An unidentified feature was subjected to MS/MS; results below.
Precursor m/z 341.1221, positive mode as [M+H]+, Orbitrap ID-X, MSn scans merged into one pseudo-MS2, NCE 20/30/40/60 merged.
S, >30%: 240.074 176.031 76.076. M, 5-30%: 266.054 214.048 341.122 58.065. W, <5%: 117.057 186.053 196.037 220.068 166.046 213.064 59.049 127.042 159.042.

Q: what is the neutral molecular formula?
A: C15H15F3N4O2
Q: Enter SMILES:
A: CC(CO)NC(=O)Nc1cnc(-c2cccc(C(F)(F)F)c2)cn1
